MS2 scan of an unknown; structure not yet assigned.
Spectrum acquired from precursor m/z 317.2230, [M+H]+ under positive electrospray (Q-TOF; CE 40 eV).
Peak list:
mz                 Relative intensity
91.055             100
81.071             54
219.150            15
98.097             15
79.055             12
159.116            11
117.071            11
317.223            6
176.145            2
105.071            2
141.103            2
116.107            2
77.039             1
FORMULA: C19H28N2O2
SMILES: O=C(NC1CCC(O)CC1)NC1CCC(Cc2ccccc2)C1
NAME: 3-(3-benzylcyclopentyl)-1-[(1r,4r)-4-hydroxycyclohexyl]urea
